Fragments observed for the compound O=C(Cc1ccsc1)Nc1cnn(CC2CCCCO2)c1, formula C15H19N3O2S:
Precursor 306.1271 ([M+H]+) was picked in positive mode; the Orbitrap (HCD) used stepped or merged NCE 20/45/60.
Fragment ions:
# BIG PEAKS [30-100%]
81.069,306.127
# MID-SIZE PEAKS [5-30%]
43.018,58.065,72.080,79.054,84.055,97.010,208.054,208.108
# SMALL PEAKS [0-5%]
55.054,99.080,99.091,110.034,113.107,220.054
